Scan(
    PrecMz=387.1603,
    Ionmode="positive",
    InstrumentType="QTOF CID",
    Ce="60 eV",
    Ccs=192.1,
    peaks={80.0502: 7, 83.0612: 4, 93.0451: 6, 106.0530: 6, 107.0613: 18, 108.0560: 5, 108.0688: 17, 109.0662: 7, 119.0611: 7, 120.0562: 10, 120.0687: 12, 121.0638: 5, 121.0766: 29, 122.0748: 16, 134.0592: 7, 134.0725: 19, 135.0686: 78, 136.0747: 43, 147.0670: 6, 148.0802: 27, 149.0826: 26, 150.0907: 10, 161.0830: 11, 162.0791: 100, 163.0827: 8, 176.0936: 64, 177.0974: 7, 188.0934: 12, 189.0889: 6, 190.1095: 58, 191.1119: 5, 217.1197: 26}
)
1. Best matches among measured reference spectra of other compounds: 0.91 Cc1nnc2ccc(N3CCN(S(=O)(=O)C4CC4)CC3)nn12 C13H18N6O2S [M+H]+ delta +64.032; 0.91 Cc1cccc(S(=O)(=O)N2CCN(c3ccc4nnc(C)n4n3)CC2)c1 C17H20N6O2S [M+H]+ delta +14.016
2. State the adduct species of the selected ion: [M+H]+
3. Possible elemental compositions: C18H22N6O2S (+1.4 ppm), C23H19FN4O (-3.3 ppm), C16H32FO3PS2 (+4.1 ppm), C10H21ClF2N10O2 (+6.4 ppm); 116 CHNOPSFCl formulas within 10 ppm
4. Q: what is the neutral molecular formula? C18H22N6O2S
5. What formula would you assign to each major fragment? 217.1197 C10H13N6+, 190.1095 C9H12N5+, 176.0936 C8H10N5+
6. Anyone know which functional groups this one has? sulfonamide, benzene ring, piperazine
7. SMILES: c1(S(=O)(=O)N2CCN(c3ccc4nc(C)nn4n3)CC2)cc(C)ccc1C
